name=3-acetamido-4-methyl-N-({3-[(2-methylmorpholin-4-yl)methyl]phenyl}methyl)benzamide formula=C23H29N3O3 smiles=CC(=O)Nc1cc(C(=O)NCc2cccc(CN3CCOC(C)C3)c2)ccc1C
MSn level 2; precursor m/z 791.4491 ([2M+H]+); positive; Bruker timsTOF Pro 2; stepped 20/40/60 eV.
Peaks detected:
396.229: 100 "C23H30N3O3+", 295.144: 17 "C18H19N2O2+"
